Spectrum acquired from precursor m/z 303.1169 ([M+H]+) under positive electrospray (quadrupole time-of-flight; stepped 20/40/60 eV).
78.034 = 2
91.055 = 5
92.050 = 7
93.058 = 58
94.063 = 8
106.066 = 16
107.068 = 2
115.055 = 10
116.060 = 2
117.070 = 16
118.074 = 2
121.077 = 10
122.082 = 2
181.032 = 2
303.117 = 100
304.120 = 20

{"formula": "C16H18N2O2S", "precursor_ion": "C16H19N2O2S+", "diagnostic_ions": "91.055 = benzyl/tropylium", "smiles": "O=S(=O)(NCCc1cccnc1)c1ccc2c(c1)CCC2"}
